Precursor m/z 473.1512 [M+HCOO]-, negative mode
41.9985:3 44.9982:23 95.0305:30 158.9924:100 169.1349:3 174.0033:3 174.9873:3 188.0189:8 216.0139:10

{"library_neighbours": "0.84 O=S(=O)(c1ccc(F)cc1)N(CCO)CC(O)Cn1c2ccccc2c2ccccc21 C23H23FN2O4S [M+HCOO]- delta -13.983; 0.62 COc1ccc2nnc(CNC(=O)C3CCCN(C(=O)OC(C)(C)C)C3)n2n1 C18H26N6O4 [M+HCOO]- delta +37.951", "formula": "C18H25FN4O5S", "precursor_ion": "C19H26FN4O7S-", "groups": "amide, alcohol, sulfonamide, urea, benzene ring, piperidine, pyrrolidine", "smiles": "C(NC(=O)C1CC(O)CN1S(=O)(=O)c1ccc(F)cc1)C1CCCN(C(N)=O)C1", "instrument": "Orbitrap ID-X", "collision_energy": "NCE 60%"}
